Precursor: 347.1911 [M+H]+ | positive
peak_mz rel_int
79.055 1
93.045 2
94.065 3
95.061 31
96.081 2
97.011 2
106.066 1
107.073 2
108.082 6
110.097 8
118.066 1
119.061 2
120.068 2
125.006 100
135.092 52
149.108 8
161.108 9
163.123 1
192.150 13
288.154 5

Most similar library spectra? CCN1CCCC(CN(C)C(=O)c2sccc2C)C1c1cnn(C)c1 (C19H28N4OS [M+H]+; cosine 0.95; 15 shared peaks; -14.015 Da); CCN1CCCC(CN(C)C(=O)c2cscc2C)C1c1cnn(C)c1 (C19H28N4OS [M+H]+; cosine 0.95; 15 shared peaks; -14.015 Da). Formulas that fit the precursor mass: C19H32Cl2O (+2.3 ppm), C18H26N4OS (+3.2 ppm), C20H27ClN2O (+7.6 ppm); 37 CHNOPSFCl formulas within 10 ppm. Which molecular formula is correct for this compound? C18H26N4OS. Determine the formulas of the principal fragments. 135.092 C8H11N2+, 125.006 C6H5OS+, 95.061 C5H7N2+. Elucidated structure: c1cc(C)sc1C(=O)N(C)CC1CCCN(C)C1c1cnn(C)c1. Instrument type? Bruker timsTOF Pro 2. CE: 40 eV. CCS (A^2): 183.0.
